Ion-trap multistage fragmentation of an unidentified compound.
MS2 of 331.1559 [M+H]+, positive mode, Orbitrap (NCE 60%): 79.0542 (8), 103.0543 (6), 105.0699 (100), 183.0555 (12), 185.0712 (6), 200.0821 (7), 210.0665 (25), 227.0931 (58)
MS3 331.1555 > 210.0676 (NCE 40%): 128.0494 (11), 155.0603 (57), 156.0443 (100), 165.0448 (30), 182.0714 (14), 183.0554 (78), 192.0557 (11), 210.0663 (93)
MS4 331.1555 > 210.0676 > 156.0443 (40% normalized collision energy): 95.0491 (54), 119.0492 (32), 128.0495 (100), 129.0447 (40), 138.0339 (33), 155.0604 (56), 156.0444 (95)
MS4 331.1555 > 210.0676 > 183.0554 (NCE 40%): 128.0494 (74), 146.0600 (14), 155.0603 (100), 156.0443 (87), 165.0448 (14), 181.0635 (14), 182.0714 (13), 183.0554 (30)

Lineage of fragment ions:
C20H19N4O+ -(C8H11N)-> C12H8N3O+ -(C2H2N2)-> C10H6NO+
C20H19N4O+ -(C8H11N)-> C12H8N3O+ -(CHN)-> C11H7N2O+
Best-fit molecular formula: C20H18N4O. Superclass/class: Pyrroles / Substituted pyrroles. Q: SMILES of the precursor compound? CC(Nc1ncnc2[nH]c(-c3ccc(O)cc3)cc12)c1ccccc1.
